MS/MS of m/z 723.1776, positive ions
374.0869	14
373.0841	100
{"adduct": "[2M+Na]+", "formula": "C16H18N2O5S", "instrument": "Bruker timsTOF Pro 2", "collision_energy": "20 eV", "ccs": "252.0"}
